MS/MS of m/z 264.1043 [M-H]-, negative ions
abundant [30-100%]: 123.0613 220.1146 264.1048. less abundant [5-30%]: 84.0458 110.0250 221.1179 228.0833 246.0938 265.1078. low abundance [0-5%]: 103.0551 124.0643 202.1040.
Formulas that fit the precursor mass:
C14H16FNO3 (+0.6 ppm), C11H17F2NO4 (-3.7 ppm), C9H19N3O4S (+7.4 ppm), C14H19NO2S (-7.8 ppm), C12H16ClN5 (+8.1 ppm); 17 CHNOPSFCl formulas within 10 ppm
Molecular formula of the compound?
C14H16FNO3
Main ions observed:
246.0938 C14H13FNO2-, 228.0833 C14H11FNO-, 220.1146 C13H15FNO-, 123.0613 C8H8F-, 110.0250 C5H4NO2-, 84.0458 C4H6NO-
Structure, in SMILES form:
Cc1cc(F)ccc1CCNC(=O)C1CC1C(=O)O
Name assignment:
2-{[2-(4-fluoro-2-methylphenyl)ethyl]carbamoyl}cyclopropane-1-carboxylic acid
Which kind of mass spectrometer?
Bruker timsTOF Pro 2
Collision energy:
stepped 20/40/60 eV
CCS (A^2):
163.8
